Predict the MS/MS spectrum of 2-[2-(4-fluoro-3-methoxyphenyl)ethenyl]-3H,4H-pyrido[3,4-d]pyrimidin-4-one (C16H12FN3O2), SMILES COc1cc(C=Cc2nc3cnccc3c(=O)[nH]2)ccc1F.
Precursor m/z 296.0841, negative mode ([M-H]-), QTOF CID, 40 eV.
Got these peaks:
**S [over 30%]** 280.053, 252.058
**M [5 to 30%]** 232.052, 233.059, 260.047
**W [up to 5%]** 204.057, 205.064, 279.045
CCS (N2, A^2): 173.5
